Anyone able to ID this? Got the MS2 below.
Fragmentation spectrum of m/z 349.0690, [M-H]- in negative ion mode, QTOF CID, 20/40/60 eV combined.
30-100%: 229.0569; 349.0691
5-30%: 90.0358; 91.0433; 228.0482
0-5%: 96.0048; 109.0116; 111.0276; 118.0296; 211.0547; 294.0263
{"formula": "C16H18N2O3S2", "smiles": "O=C(CCc1ccsc1)Nc1cccc(S(=O)(=O)NC2CC2)c1"}
